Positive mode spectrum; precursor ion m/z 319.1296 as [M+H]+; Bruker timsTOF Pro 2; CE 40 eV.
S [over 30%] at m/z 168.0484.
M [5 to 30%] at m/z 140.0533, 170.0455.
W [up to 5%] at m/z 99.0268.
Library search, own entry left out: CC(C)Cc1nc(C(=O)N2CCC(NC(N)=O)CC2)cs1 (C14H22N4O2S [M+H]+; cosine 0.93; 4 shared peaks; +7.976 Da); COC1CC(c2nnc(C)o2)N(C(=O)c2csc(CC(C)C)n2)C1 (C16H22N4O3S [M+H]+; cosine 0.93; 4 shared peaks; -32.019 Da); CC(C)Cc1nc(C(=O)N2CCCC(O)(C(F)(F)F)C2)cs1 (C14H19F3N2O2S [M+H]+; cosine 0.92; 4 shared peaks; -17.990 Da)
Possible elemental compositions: C14H20F2N2O2S (+3.0 ppm), C11H24FO7P (-6.4 ppm), C12H24ClFO6 (-7.0 ppm), C9H18F4N6S (-8.3 ppm), C13H19F5O3 (-9.8 ppm); 55 CHNOPSFCl formulas within 10 ppm
Neutral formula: C14H20F2N2O2S
Assigned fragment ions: 140.0533 C7H10NS+
Structure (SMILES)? CC(C)Cc1nc(C(=O)N2CCC(F)(F)C(CO)C2)cs1
